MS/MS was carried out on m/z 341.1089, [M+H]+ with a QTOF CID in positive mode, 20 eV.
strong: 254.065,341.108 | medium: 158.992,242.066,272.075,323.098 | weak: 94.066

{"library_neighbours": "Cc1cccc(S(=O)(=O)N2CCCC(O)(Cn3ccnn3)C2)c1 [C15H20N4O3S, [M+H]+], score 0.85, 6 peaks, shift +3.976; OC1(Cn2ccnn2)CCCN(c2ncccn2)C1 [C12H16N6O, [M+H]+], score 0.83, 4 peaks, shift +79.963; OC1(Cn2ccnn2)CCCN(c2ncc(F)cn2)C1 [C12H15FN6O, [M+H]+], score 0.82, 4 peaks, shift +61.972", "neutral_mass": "340.1005", "candidate_formulas": "C14H17FN4O3S (+3.2 ppm), C18H22Cl2O2 (+5.7 ppm), C17H22ClO3P (+6.2 ppm), C9H15F3N8OS (-7.5 ppm), C12H25N2O3PS2 (-8.2 ppm); 86 CHNOPSFCl formulas within 10 ppm", "formula": "C14H17FN4O3S", "fragments": "323.098 C14H16FN4O2S+, 254.065 C12H13FNO2S+, 158.992 C6H4FO2S+", "smiles": "O=S(=O)(c1ccccc1F)N1CCCC(O)(Cn2ccnn2)C1"}
